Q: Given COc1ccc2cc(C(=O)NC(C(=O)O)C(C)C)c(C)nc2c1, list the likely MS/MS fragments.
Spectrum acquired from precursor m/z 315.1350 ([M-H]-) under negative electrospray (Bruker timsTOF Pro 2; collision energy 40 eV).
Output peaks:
peaks <- data.frame(productMz = c(157.053, 172.077, 241.099),
  y = c(1000, 339, 47))
Collision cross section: 184.2
